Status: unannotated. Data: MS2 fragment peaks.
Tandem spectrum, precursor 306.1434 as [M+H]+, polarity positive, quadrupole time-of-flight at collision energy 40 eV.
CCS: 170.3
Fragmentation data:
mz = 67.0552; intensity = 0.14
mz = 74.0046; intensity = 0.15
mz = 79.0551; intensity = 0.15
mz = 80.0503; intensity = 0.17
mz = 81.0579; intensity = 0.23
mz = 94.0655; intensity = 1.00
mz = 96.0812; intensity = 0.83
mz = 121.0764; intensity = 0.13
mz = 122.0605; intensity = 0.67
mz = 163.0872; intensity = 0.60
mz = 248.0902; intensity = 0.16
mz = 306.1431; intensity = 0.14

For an [M+H]+ ion, the uncharged species has mass 306.1434 - 1.0073 = 305.1361 Da.
Accurate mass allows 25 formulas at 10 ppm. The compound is C13H18F3N3O2 (+3.3 ppm, 5 rings plus double bonds).
Assign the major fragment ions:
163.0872 C9H11N2O+, loss of C4H8F3NO
121.0764 C7H9N2+, loss of C6H10F3NO2
These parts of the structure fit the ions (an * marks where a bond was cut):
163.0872 *C(=O)c1cnc(C)nc1C(C)C
Identified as n1cc(C(=O)NCC(C)(O)C(F)(F)F)c(C(C)C)nc1C (molecular formula C13H18F3N3O2).
Chiral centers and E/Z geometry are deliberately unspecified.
